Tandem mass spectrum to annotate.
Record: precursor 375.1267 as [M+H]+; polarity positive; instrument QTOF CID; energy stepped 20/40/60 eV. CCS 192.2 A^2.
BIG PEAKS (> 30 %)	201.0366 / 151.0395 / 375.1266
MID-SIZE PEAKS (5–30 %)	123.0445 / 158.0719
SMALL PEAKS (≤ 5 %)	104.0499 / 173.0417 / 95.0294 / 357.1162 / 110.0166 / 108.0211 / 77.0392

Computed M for [M+H]+: 375.1267 - 1.0073 = 374.1194
Mass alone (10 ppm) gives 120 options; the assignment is C18H16F2N4O3, error +1.0 ppm, RDBE 12.
Fragment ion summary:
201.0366 C9H7F2O3+, loss of C9H10N4
173.0417 C8H7F2O2+, loss of C10H10N4O
151.0395 C8H7O3+, loss of C10H10F2N4
123.0445 C7H7O2+, loss of C11H10F2N4O
104.0499 C7H6N+, loss of C11H11F2N3O3
Fragmentation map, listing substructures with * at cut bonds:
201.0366 *C(=O)c1ccc(OC(F)F)c(OC)c1
173.0417 *c1ccc(OC(F)F)c(OC)c1
151.0395 *Oc1ccc(C(*)=O)cc1OC
123.0445 *Oc1ccc(*)cc1OC
The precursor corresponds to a C18H16F2N4O3 species with structure COc1cc(C(=O)NCc2nc(-c3ccccc3)n[nH]2)ccc1OC(F)F.
